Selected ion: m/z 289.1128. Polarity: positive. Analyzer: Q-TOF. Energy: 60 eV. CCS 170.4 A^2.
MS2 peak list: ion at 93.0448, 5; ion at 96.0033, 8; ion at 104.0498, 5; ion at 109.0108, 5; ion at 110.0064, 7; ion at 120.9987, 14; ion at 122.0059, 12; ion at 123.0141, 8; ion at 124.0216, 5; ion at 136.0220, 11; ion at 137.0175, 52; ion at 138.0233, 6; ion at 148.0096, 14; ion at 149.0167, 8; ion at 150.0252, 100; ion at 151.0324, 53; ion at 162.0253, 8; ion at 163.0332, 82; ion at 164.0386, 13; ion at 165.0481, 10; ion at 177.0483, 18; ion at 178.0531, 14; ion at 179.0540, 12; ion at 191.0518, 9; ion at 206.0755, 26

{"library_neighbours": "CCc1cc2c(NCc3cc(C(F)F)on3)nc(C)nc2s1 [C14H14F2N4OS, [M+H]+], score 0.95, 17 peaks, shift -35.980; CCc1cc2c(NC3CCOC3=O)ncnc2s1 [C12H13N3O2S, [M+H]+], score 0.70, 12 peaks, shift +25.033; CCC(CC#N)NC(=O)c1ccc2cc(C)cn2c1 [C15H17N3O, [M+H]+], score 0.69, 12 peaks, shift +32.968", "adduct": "[M+H]+", "neutral_mass": "288.1045", "formula": "C14H16N4OS", "fragments": "206.0755 C10H12N3S+; 177.0483 C9H9N2S+; 165.0481 C8H9N2S+; 163.0332 C8H7N2S+; 162.0253 C8H6N2S+; 151.0324 C7H7N2S+; 150.0252 C7H6N2S+; 148.0096 C7H4N2S+", "groups": "thiophene; pyrimidine", "smiles": "CCc1cc2c(NCc3nocc3C)nc(C)nc2s1"}
